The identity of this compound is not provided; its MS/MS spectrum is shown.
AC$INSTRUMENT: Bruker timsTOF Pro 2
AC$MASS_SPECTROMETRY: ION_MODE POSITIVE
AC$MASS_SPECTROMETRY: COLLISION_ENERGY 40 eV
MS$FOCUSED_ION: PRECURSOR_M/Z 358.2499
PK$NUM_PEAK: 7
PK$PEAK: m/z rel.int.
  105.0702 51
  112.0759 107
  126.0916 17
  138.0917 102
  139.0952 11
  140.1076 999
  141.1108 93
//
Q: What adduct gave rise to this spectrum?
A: [M+H]+
Q: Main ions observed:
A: 140.1076 C8H14NO+, 138.0917 C8H12NO+, 112.0759 C6H10NO+, 105.0702 C8H9+
Q: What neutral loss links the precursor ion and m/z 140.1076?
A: C13H18N2O
Q: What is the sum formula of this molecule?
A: C21H31N3O2
Q: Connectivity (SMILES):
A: O=C(NCc1cccc(CN2CCCC2)c1)C1(N2CCOCC2)CCC1
